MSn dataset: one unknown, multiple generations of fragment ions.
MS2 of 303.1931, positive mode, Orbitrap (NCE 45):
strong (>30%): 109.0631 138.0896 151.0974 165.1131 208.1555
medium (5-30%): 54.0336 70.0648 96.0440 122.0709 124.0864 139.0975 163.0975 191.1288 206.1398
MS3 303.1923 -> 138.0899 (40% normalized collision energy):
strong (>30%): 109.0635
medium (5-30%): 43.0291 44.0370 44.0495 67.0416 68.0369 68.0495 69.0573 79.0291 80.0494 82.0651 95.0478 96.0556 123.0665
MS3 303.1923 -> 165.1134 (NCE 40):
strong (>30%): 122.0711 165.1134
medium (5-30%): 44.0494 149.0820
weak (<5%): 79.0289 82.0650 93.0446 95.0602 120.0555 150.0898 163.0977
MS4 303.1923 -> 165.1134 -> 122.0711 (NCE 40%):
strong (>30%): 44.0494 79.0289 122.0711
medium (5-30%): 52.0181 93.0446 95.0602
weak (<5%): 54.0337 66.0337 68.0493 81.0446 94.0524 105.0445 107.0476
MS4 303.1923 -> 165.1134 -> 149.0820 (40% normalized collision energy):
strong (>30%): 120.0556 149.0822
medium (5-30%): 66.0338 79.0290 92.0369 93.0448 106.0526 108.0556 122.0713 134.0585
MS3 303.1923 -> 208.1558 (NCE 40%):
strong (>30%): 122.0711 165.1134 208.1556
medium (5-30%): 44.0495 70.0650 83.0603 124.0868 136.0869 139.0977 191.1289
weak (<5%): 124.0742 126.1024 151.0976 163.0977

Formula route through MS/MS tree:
C15H23N6O+ -(C9H13N2O)-> C6H10N4+
C15H23N6O+ -(C7H10N2O)-> C8H13N4+ -(C2H5N)-> C6H8N3+
C15H23N6O+ -(C7H10N2O)-> C8H13N4+ -(CH4)-> C7H9N4+
C15H23N6O+ -(C5H5NO)-> C10H18N5+
Q: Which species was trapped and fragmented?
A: [M+H]+
Q: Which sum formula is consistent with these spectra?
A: C15H22N6O
Q: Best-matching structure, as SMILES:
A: Cc1oncc1CN1CCN(c2ccc(N(C)C)nn2)CC1
